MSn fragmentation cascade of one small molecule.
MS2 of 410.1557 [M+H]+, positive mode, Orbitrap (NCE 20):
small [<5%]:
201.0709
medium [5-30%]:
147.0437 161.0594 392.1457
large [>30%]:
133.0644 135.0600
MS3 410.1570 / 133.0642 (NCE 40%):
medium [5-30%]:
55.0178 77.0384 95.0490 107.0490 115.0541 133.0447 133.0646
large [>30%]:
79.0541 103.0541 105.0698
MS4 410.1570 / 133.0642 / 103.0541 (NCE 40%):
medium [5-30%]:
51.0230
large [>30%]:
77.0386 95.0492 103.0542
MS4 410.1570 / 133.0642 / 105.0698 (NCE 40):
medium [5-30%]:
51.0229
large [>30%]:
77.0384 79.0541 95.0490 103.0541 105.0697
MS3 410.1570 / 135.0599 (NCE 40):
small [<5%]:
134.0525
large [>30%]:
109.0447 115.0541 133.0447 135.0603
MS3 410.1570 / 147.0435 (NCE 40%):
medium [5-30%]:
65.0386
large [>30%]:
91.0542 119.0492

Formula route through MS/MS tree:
C24H22F2NO3+, minus C15H13F2NO2 gives C9H9O+, minus CH2O gives C8H7+
C24H22F2NO3+, minus C15H13F2NO2 gives C9H9O+, minus CO gives C8H9+
C24H22F2NO3+, minus C15H14FNO3 gives C9H8F+
C24H22F2NO3+, minus C15H15F2NO gives C9H7O2+
{"formula": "C24H21F2NO3", "class": "Organoheterocyclic compounds > Lactams > Beta lactams", "smiles": "c1(F)ccc(N2C(=O)C(CCC(O)c3ccc(F)cc3)C2c2ccc(O)cc2)cc1", "name": "Ezetimibe"}
